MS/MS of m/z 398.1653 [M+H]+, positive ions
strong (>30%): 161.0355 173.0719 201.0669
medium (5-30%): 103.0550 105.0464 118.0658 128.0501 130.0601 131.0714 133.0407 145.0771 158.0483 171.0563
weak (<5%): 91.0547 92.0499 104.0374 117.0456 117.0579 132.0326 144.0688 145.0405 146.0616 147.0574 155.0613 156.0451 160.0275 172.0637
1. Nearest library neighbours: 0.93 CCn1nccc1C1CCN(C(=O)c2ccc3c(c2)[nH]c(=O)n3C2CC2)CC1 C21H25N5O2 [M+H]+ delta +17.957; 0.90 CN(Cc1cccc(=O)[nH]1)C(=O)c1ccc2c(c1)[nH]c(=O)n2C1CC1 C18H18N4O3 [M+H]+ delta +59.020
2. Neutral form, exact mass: 397.1572
3. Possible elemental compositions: C14H29Cl2N7S (-0.5 ppm), C20H23N5O2S (+2.0 ppm), C18H28N3O3PS (-2.2 ppm), C17H33ClNO3PS (-6.8 ppm); 105 CHNOPSFCl formulas within 10 ppm
4. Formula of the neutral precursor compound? C20H23N5O2S
5. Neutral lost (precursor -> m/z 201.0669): C9H15N3S
6. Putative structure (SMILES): Cc1csc(NC2CCN(C(=O)c3ccc4c(c3)[nH]c(=O)n4C3CC3)CC2)n1
7. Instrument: Bruker timsTOF Pro 2
8. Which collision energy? 60 eV
9. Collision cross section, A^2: 201.0
